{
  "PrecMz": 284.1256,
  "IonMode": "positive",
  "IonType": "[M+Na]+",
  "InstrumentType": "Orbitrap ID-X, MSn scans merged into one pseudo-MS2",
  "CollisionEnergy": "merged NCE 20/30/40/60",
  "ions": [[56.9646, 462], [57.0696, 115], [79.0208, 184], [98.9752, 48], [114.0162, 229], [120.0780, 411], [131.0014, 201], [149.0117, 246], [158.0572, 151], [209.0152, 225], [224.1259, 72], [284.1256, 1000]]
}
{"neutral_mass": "261.1365", "candidate_formulas": "C13H21F2NS (+0.4 ppm), C15H19NO3 (-0.4 ppm), C8H19N7OS (-3.1 ppm), C9H20N5O2P (+3.5 ppm); 7 CHNOPSFCl formulas within 5 ppm", "formula": "C15H19NO3", "fragments": "158.0572 C8H9NNaO+; 120.0780 C6H11NNa+; 57.0696 C4H9+", "diagnostic_ions": "57.0696 = butyl cation", "groups": "carboxylic acid, amide, benzene ring", "smiles": "Cc1ccccc1C(=O)NC1(C(=O)O)CCCCC1"}
